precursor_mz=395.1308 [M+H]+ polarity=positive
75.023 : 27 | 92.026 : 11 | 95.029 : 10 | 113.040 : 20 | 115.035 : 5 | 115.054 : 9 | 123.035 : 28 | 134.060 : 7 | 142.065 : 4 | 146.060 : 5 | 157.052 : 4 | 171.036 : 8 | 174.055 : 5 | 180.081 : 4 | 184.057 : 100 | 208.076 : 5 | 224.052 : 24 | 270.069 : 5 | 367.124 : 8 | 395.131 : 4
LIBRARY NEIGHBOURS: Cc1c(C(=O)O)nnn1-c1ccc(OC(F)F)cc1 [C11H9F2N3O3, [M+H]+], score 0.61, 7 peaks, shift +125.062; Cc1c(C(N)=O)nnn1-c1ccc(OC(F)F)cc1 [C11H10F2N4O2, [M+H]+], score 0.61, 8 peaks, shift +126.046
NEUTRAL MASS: 394.1241
FORMULA: C21H16F2N4O2
GROUPS: amide, benzene ring
SMILES: c12ccccc1c(NC(=O)c1nnn(-c3ccc(OC(F)F)cc3)c1C)ccc2
INSTRUMENT: Orbitrap ID-X, MSn scans merged into one pseudo-MS2
COLLISION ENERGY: NCE 20/30/40/60 merged
